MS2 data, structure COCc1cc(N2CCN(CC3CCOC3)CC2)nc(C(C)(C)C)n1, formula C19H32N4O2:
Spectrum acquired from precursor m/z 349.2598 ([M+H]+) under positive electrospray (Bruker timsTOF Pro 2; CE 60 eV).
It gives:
+++ [over 30%]	333.230,319.215,222.161,208.145,206.130,194.131,191.142,178.134,177.127,176.118,175.111,162.104,149.095,135.080,121.076,107.061
